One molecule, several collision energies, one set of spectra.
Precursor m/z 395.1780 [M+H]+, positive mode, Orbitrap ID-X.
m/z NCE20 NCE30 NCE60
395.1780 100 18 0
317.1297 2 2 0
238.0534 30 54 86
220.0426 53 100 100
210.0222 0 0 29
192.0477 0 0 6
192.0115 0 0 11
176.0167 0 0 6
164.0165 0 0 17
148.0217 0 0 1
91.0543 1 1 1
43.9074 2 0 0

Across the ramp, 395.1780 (C23H27N2O2S+) is the base peak at the low end and 220.0426 (C11H10NO2S+) at the high end.
FORMULA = C23H26N2O2S
NAME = 3-(4-BENZYLPIPERIDINE-1-CARBONYL)-5-ETHYL-2-METHYL-4H,5H-THIENO[3,2-C]PYRIDIN-4-ONE
SMILES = CCn1ccc2sc(C)c(C(=O)N3CCC(Cc4ccccc4)CC3)c2c1=O
